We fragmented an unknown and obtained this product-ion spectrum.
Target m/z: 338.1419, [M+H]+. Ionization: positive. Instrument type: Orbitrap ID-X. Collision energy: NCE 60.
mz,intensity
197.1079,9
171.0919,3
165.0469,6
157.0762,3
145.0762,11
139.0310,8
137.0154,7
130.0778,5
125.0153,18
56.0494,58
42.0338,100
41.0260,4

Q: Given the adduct [M+H]+, what is the neutral mass? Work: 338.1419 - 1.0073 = 337.1346 Da.
Candidates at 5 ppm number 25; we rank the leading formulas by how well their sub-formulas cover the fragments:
C20H20ClN3 +0.1 ppm, 100%
C16H21FN3O2P -2.7 ppm, 100%
C17H21ClFN3O -3.2 ppm, 100%
C11H24N5O3PS +2.6 ppm, 93%
C10H18ClF2N9 +1.3 ppm, 90%
Fragment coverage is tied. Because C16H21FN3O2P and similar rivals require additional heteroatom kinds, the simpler C20H20ClN3 is chosen (+0.1 ppm; RDBE 12).
What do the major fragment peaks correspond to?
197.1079 C13H13N2+, loss of C7H8ClN
145.0762 C9H9N2+, loss of C11H12ClN
125.0153 C7H6Cl+, loss of C13H15N3; chlorobenzyl
56.0494 C3H6N+, loss of C17H15ClN2
42.0338 C2H4N+, loss of C18H17ClN2
Proposed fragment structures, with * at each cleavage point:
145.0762 *c1ccc(-c2cn[nH]c2)cc1
Hence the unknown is c1(Cl)ccc(C2(c3ccc(-c4cn[nH]c4)cc3)CCNCC2)cc1, corresponding to C20H20ClN3.
